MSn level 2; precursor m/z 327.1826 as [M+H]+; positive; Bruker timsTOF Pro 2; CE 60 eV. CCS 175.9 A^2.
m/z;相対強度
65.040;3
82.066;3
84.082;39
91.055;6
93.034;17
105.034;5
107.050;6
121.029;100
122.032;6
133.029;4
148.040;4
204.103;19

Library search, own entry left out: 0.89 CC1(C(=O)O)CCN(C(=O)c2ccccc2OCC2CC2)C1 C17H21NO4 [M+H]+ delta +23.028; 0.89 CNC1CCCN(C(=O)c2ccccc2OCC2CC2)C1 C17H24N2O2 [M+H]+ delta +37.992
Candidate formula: C18H22N4O2
Ion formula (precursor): C18H23N4O2+
What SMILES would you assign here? O=C(c1ccccc1OCC1CC1)N1CCCC1Cn1cncn1
Which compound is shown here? 1-({1-[2-(cyclopropylmethoxy)benzoyl]pyrrolidin-2-yl}methyl)-1H-1,2,4-triazole
